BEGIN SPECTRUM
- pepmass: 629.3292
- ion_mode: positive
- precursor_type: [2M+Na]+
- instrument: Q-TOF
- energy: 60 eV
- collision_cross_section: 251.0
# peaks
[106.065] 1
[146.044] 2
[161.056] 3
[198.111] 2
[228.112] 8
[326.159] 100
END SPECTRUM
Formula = C15H21N5O2
Smiles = Cc1cn(C)nc1C(=O)NC1CCCC1Oc1cnn(C)c1
